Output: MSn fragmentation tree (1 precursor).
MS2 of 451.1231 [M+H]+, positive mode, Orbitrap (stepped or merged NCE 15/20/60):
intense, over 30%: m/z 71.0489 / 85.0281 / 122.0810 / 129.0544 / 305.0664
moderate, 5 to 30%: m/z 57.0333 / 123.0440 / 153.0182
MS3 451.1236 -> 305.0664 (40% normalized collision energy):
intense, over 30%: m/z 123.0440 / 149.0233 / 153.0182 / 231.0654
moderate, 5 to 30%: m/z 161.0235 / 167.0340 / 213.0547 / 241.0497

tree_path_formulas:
C21H23O11+ -(C6H10O4)-> C15H13O7+
Formula: C21H22O11
Class: Flavonoids / Flavonoid glycosides
Name: Astilbin
Smiles: C1(=O)c2c(O)cc(O)cc2OC(c2ccc(O)c(O)c2)C1OC1OC(C)C(O)C(O)C1O
